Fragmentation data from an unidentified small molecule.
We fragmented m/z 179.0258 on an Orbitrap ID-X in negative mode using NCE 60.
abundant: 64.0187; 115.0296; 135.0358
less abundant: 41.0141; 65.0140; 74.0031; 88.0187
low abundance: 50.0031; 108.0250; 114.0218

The [M-H]- assignment implies a neutral mass of 179.0258 + 1.0073 = 180.0331 Da.
We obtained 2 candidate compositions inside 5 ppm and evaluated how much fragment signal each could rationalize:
C8H5FN2O2 -2.4 ppm, 100%
C11H4N2O +4.0 ppm, 65%
Alternative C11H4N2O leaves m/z 135.0358 unexplained; C8H5FN2O2 annotates it as C7H4FN2-.
Of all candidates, C8H5FN2O2 explains the product ions best (-2.4 ppm, RDBE 7).
Annotated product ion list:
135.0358 C7H4FN2-, loss of carbon dioxide (CO2)
115.0296 C7H3N2-, loss of CHFO2
Final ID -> O=C(O)c1cc(F)cc2[nH]cnc12 | C8H5FN2O2
